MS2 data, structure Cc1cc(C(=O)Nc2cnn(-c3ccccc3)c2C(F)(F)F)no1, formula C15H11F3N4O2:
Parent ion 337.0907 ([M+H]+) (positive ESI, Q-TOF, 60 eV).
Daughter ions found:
77.039; 0.43 "C6H5+" / 102.034; 0.15 / 110.024; 0.57 "C5H4NO2+" / 114.034; 0.13 / 116.050; 0.12 / 129.045; 0.52 / 134.041; 0.19 / 141.045; 0.25 "C9H5N2+" / 142.053; 1.00 "C9H6N2+" / 156.056; 0.22 "C9H6N3+" / 158.047; 0.15 / 159.036; 0.19 / 164.031; 0.18 / 179.041; 0.18 / 184.039; 0.25 / 186.046; 0.30 "C10H5FN3+" / 191.042; 0.61 "C10H5F2N2+" / 206.053; 0.34 "C10H6F2N3+" / 211.048; 0.14 "C10H6F3N2+" / 214.041; 0.13 "C11H5FN3O+"
Collision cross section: 171.6
